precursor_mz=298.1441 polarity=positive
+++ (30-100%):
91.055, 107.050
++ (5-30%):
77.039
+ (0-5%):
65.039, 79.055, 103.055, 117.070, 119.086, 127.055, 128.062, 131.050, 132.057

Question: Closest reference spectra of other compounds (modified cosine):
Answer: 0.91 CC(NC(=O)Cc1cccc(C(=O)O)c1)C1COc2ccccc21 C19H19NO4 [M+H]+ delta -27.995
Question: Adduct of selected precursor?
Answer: [M+H]+
Question: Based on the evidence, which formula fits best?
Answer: C18H19NO3
Question: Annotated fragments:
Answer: 132.057 C9H8O+, 131.050 C9H7O+, 107.050 C7H7O+, 91.055 C7H7+, 79.055 C6H7+, 77.039 C6H5+
Question: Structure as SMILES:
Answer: C(C(=O)NC(C)C1COc2ccccc21)c1ccc(O)cc1
Question: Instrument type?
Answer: Bruker timsTOF Pro 2
Question: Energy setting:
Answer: 60 eV
Question: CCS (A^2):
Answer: 168.8
